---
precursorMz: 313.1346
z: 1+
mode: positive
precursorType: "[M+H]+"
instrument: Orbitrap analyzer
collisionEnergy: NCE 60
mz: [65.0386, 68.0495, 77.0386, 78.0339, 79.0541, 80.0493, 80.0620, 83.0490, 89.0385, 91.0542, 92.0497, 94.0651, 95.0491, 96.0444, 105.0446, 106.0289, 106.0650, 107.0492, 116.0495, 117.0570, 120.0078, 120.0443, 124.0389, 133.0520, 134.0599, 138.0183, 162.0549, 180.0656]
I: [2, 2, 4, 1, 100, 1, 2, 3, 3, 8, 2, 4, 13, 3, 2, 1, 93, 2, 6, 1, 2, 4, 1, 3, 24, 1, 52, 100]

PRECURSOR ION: C18H18FN2O2+
FORMULA: C18H17FN2O2
SMILES: O=C(c1ccc(C2CC2)[nH]c1=O)N1CCCc2cc(F)ccc21
